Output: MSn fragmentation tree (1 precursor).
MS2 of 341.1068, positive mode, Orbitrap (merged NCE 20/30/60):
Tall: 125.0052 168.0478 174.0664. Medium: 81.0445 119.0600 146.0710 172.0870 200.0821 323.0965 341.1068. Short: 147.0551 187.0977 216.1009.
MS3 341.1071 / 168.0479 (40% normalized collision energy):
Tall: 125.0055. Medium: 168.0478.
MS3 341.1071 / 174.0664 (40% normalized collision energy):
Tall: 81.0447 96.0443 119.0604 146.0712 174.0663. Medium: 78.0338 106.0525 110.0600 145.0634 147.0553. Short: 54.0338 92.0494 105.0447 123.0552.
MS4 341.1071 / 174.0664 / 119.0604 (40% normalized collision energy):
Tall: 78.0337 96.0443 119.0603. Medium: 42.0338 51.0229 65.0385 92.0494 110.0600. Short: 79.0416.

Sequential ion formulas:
C17H17N4O2S+, minus C9H7N3O gives C8H10NOS+
C17H17N4O2S+, minus C8H9NOS gives C9H8N3O+, minus C2HNO gives C7H7N2+
1. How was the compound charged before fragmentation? [M+H]+
2. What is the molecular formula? C17H16N4O2S
3. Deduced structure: Cc1csc(C(=O)NCCn2ccn3nc(-c4ccco4)cc23)c1
